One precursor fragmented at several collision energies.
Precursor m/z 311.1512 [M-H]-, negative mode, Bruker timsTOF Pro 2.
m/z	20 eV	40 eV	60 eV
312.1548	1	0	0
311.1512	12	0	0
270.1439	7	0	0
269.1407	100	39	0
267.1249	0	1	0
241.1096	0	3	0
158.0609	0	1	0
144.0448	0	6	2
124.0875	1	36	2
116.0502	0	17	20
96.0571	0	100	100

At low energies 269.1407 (C15H17N4O-) dominates the spectrum; 96.0571 (C4H6N3-) does so at high energies.
Determine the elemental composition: C17H20N4O2. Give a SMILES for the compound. CCn1ncc(C)c1NC(=O)C1Cc2ccccc2N1C(C)=O. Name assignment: (2S)-1-acetyl-N-(1-ethyl-4-methyl-1H-pyrazol-5-yl)-2,3-dihydro-1H-indole-2-carboxamide.
